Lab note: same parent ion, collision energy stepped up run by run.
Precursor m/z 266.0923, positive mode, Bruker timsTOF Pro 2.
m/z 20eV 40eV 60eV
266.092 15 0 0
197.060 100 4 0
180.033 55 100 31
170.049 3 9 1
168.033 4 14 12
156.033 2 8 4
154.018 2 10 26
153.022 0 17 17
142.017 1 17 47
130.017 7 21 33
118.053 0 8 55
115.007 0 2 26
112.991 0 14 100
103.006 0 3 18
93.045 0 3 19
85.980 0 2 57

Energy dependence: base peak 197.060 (C8H10ClN4+) at low CE -> 112.991 (C4H2ClN2+) at high CE.
ADDUCT	[M+H]+
FORMULA	C10H12ClN7
SMILES	NC1CN(c2ncc(Cl)cn2)CC1n1ccnn1
